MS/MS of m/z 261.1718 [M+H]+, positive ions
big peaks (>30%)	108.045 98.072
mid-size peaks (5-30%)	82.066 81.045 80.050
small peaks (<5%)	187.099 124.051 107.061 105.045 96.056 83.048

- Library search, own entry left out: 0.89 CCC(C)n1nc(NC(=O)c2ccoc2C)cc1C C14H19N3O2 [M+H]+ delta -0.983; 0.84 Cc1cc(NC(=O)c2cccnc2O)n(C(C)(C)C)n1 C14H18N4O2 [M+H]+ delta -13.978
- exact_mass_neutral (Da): 260.1637
- Give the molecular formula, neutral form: C14H20N4O
- Proposed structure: c1(C)[nH]ccc1C(=O)Nc1cc(C)n(C(C)CC)n1
- Which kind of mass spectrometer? Bruker timsTOF Pro 2
- Which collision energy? 60 eV
- Collision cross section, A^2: 163.9
